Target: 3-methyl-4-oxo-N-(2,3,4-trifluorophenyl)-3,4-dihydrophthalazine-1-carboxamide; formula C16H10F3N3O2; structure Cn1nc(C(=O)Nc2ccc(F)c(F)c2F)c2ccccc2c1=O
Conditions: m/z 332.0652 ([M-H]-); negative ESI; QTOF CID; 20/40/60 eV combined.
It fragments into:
abundant (30-100%): [102.035 154.012 [C7H2F2NO-] 284.040 [C15H6F2N2O2-] 312.059 [C16H8F2N3O2-] 332.066 [C16H9F3N3O2-]]
less abundant (5-30%): [159.056 [C9H7N2O-] 269.051]
low abundance (0-5%): [146.025 159.065 292.055 [C16H7FN3O2-]]
Collision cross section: 172.8
